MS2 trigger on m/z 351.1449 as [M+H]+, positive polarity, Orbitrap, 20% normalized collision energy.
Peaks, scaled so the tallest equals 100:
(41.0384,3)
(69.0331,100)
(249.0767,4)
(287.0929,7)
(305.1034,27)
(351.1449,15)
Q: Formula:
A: C19H18N4O3
Q: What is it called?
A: JAK3-IN-6
Q: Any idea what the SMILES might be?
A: C=C(C)C(=O)Nc1cccc(-c2ncnc3[nH]cc(C(=O)OCC)c23)c1
